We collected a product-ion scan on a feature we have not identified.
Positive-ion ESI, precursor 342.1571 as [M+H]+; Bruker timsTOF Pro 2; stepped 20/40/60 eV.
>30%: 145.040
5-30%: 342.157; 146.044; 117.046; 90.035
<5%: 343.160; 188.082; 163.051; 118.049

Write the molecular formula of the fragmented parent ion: C17H20N5O3+. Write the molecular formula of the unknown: C17H19N5O3. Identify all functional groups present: amide; benzene ring; morpholine; pyrazole. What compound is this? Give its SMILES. CC(C)c1nnc(C2CN(C(=O)c3cccc4cn[nH]c34)CCO2)o1.
